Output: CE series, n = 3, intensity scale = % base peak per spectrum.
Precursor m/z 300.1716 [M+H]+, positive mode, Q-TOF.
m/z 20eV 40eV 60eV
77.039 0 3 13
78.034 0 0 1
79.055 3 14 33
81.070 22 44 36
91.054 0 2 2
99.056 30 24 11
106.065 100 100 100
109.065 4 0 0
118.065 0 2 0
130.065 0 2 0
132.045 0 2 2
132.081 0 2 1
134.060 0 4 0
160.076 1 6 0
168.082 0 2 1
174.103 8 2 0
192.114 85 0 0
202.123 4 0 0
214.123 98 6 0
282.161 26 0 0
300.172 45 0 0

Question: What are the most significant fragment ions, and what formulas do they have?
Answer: 282.161 C17H20N3O+; 214.123 C14H16NO+; 192.114 C10H14N3O+; 106.065 C7H8N+; 99.056 C4H7N2O+; 81.070 C6H9+; 79.055 C6H7+; 77.039 C6H5+
Question: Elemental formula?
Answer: C17H21N3O2
Question: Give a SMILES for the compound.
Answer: O=C(Nc1ccccc1CN1CCNC1=O)C1CC=CCC1
